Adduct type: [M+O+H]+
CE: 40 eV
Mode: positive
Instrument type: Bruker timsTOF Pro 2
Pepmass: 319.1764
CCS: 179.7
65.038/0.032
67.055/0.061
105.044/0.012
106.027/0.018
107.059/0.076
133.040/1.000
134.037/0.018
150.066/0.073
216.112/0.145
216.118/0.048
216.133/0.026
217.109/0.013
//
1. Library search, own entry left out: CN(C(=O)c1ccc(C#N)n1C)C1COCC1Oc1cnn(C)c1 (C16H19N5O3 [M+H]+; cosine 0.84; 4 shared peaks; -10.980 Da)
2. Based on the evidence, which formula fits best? C16H22N4O2
3. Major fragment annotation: 216.112 C12H14N3O+; 150.066 C7H8N3O+; 133.040 C7H5N2O+; 107.059 C6H7N2+; 67.055 C5H7+
4. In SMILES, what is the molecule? C1CC(O)CN1C1CCCC1NC(=O)c1ccc(C#N)n1C
